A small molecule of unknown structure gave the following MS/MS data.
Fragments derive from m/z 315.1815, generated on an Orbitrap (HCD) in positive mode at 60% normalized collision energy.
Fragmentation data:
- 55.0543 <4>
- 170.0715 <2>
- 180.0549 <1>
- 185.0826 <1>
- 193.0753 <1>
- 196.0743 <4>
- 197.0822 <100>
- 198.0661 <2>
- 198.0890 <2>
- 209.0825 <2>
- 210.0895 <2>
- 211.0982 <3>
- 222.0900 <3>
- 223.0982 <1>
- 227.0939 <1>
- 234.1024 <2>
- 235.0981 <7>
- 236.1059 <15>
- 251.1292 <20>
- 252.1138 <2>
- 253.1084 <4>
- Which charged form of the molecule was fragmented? [M+H]+
- MolecularFormula: C17H22N4O2
- Enter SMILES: CCOCc1nc2c(N)nc3ccccc3c2n1CC(C)(C)O
- Compound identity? 1-[2-(ethoxymethyl)-4-imino-5H-imidazo[4,5-c]quinolin-1-yl]-2-methylpropan-2-ol
